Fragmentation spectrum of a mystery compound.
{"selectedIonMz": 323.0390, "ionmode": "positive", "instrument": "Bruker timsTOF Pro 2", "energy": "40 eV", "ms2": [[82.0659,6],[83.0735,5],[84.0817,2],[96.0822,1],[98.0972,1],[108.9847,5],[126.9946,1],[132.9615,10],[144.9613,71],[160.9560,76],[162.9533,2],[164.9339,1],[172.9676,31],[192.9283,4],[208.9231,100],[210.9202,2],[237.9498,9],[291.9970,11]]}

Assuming [M+H]+, subtracting the adduct gives 323.0390 - 1.0073 = 322.0317 Da for the neutral.
Taking C12H16Cl2N2O2S from the 104 candidates at 10 ppm (+2.4 ppm error, RDBE 5).
The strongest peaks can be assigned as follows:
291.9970 C11H12Cl2NO2S+, loss of methylamine (CH5N)
237.9498 C7H6Cl2NO2S+, loss of C5H11N
208.9231 C6H3Cl2O2S+, loss of C6H14N2
144.9613 C6H3Cl2+, loss of C6H14N2O2S
82.0659 C5H8N+, loss of C7H9Cl2NO2S
All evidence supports C12H16Cl2N2O2S with the connectivity S(=O)(=O)(c1c(Cl)cccc1Cl)N1CCCC(NC)C1.
